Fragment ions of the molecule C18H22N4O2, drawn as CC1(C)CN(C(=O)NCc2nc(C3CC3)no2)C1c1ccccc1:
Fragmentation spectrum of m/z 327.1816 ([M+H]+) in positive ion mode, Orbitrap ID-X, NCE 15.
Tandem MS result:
70.0651   2 "C4H8N+"
109.0397   6 "C5H5N2O+"
140.0820   50 "C6H10N3O+"
145.1013   20 "C11H13+"
166.0613   100 "C7H8N3O2+"
183.0880   20 "C7H11N4O2+"
195.0880   74 "C8H11N4O2+"
327.1822   17 "C18H23N4O2+"
